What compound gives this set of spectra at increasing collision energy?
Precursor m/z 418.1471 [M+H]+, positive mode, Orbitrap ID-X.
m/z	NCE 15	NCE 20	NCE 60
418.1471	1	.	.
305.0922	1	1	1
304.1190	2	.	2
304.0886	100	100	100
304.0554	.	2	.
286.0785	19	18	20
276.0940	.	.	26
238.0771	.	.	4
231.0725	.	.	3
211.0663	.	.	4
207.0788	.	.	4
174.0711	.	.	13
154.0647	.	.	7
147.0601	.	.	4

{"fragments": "286.0785 C15H10F2N3O+", "formula": "C23H17F2N5O", "smiles": "n1c(-c2ccc(C)cc2)cc(C(F)F)n2ncc(C(=O)n3c(C)nc4ccccc43)c12"}
